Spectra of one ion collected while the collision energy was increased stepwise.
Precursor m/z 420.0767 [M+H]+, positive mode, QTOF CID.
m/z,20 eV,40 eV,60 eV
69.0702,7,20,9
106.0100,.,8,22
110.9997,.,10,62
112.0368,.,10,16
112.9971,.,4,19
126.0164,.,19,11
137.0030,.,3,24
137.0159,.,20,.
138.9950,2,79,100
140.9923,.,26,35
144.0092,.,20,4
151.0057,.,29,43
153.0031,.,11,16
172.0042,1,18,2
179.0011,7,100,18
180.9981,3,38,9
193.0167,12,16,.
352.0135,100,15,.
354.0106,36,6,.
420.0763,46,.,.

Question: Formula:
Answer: C17H17ClF3N3O2S
Question: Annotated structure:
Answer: CC(C1CC1)N(CC(F)(F)F)C(=O)CSc1nnc(-c2ccccc2Cl)o1
